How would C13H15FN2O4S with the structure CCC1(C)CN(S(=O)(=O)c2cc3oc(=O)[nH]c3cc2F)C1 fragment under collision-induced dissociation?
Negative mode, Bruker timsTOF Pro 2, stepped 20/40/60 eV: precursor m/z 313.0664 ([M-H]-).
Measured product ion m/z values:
108.002 (4) / 151.007 (88) / 167.002 (3) / 214.969 (6) / 242.988 (5) / 313.067 (100)
CCS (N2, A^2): 167.3
